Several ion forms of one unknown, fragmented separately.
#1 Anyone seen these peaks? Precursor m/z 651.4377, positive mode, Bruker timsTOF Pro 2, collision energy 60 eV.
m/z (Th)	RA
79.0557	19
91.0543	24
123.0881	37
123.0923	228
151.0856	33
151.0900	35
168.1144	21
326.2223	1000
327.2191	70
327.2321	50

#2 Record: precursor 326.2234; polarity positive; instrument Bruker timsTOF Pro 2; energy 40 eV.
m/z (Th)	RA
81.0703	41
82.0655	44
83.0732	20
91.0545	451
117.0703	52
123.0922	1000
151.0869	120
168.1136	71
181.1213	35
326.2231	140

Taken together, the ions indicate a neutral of 325.2152 from 651.4377 as [2M+H]+, 325.2161 from 326.2234 as [M+H]+.
Q: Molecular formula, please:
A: C20H27N3O
Q: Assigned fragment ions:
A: from the [2M+H]+ precursor, 326.2223 C20H28N3O+; 151.0856 C8H11N2O+; 123.0923 C7H11N2+
Q: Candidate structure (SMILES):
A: Cc1nn(C)c(C)c1CC(=O)NCC1(c2ccccc2)CCCC1
Q: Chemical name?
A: N-[(1-phenylcyclopentyl)methyl]-2-(1,3,5-trimethyl-1H-pyrazol-4-yl)acetamide
